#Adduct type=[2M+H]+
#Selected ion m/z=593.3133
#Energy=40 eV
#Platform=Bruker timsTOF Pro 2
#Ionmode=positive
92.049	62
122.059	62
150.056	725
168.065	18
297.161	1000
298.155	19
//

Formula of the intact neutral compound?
C18H20N2O2
Contained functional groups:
amide, methoxy, benzene ring, pyridine
Proposed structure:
COc1cc(C)cnc1C(=O)N1CCc2cc(C)c(C)cc21
Which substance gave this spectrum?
1-(3-methoxy-5-methylpyridine-2-carbonyl)-5,6-dimethyl-2,3-dihydro-1H-indole
